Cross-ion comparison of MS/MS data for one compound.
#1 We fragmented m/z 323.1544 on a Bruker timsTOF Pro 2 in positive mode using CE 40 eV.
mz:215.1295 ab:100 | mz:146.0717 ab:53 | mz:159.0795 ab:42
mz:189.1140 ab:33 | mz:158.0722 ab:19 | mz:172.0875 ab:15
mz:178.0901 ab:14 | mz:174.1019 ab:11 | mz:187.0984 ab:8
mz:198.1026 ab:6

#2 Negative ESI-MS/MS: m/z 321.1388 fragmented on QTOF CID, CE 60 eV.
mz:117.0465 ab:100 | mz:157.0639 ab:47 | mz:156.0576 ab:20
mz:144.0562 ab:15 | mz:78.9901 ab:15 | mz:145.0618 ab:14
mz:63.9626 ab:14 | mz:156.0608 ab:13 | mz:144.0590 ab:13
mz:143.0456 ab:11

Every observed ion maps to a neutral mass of 322.1471 from 323.1544 as [M+H]+; 322.1461 from 321.1388 as [M-H]-.
FORMULA: C15H22N4O2S
FRAGMENTS: from the [M+H]+ precursor, 215.1295 C12H15N4+, 189.1140 C10H13N4+, 172.0875 C10H10N3+, 158.0722 C9H8N3+, 146.0717 C8H8N3+
SMILES: CCS(=O)(=O)CC(C)N(C)Cc1nc(N)c2ccccc2n1
NAME: 2-({[1-(ethanesulfonyl)propan-2-yl](methyl)amino}methyl)quinazolin-4-amine
